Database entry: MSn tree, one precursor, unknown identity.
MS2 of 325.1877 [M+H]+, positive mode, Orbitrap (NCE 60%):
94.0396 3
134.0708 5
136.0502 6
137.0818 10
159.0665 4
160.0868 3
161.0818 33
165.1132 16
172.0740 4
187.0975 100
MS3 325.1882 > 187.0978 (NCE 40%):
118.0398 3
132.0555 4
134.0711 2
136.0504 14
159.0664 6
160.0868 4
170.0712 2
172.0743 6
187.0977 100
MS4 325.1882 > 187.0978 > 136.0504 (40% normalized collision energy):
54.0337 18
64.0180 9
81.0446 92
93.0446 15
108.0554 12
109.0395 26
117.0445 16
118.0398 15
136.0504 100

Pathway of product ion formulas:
C16H21N8+ -(C6H10N4)-> C10H11N4+
What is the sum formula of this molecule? C16H20N8
Connectivity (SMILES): CCNc1nccc(N2CCN(c3nccn4nccc34)CC2)n1
What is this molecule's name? N-ethyl-4-(4-{pyrazolo[1,5-a]pyrazin-4-yl}piperazin-1-yl)pyrimidin-2-amine
